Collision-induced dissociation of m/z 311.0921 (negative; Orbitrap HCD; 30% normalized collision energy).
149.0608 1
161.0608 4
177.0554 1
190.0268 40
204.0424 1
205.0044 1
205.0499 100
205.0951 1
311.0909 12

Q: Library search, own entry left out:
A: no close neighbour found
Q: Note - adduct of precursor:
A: [M-H]-
Q: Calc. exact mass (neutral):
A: 312.0998
Q: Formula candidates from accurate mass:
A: C18H16O5 (-1.3 ppm), C10H18ClFN4O4 (-2.2 ppm), C9H18F2N6S2 (-2.8 ppm), C11H13FN6O4 (+3.7 ppm); 29 CHNOPSFCl formulas within 5 ppm
Q: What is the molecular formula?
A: C18H16O5
Q: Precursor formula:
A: C18H15O5-
Q: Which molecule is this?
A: Puerol B
Q: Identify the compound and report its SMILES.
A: COc1ccc(C2=CC(=O)OC2Cc2ccc(O)cc2)c(O)c1
